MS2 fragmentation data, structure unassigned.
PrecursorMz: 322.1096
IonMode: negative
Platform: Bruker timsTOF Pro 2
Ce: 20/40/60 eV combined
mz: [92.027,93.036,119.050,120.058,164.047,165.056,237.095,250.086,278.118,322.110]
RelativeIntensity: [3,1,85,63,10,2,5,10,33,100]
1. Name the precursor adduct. [M-H]-
2. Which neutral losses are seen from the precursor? CO2 (carbon dioxide) to 278.118
3. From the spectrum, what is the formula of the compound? C19H17NO4
4. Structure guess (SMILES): O=C(O)CCc1ccc(OCc2coc(-c3ccccc3)n2)cc1
